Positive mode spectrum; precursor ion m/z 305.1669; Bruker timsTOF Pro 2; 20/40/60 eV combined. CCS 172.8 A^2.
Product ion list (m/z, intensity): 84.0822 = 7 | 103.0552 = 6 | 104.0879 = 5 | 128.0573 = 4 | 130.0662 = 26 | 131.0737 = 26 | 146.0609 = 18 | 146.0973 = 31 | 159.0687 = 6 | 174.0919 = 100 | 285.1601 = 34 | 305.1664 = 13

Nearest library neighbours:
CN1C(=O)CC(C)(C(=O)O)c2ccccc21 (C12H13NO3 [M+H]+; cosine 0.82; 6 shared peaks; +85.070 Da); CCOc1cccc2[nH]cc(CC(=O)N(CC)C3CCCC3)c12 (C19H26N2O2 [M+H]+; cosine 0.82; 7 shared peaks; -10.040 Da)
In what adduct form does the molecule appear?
[M+H]+
Composition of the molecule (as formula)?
C17H21FN2O2
Formula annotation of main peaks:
285.1601 C17H21N2O2+, 174.0919 C11H12NO+, 146.0973 C7H13FNO+, 131.0737 C6H10FNO+, 130.0662 C6H9FNO+, 104.0879 C5H11FN+, 84.0822 C5H10N+
Inferred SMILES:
CCOc1cccc2[nH]cc(CC(=O)NCC3(CF)CC3)c12
What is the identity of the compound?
2-(4-ethoxy-1H-indol-3-yl)-N-{[1-(fluoromethyl)cyclopropyl]methyl}acetamide
